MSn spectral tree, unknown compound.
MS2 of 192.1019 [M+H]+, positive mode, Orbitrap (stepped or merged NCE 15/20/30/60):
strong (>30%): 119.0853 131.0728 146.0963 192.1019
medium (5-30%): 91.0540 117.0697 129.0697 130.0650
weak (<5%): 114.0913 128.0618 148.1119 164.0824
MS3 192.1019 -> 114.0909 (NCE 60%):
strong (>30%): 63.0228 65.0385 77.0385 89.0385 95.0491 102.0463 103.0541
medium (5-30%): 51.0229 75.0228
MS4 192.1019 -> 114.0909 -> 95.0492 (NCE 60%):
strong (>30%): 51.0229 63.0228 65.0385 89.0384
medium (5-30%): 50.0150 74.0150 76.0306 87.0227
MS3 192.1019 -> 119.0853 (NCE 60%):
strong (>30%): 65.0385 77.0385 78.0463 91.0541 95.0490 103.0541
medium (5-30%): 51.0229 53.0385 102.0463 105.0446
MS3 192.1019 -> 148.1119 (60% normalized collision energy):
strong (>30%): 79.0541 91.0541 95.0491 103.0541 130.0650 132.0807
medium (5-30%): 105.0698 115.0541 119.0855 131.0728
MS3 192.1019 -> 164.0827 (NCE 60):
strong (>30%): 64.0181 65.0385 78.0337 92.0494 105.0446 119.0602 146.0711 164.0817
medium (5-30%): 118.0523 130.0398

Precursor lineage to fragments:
C11H14NO2+ -(C2H3NO2)-> C9H11+
C11H14NO2+ -(CO2)-> C10H14N+
C11H14NO2+ -(CH2N)-> C10H12O2+
1. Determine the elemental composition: C11H13NO2
2. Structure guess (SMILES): Cc1cccc2c1CCNC2C(=O)O
